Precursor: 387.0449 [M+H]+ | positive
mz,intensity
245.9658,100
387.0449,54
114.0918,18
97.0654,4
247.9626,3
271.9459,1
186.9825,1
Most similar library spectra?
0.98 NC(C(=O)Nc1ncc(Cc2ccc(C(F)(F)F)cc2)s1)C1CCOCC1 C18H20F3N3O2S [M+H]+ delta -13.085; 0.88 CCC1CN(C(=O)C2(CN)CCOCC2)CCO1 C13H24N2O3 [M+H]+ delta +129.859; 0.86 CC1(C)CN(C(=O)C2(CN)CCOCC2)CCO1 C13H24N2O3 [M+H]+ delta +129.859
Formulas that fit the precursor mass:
C15H16Cl2N4O2S (+1.4 ppm), C13H12ClFN6O3S (+3.1 ppm), C15H9F3N2O7 (+3.7 ppm), C17H16ClFO5S (-3.8 ppm), C24H7ClN4 (+4.4 ppm); 228 CHNOPSFCl formulas within 10 ppm
Provide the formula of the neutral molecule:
C15H16Cl2N4O2S
Identify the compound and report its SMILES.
NC(C(=O)Nc1nnc(-c2c(Cl)cccc2Cl)s1)C1CCOCC1
Which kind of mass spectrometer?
Bruker timsTOF Pro 2
Which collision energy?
20 eV
CCS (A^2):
190.5
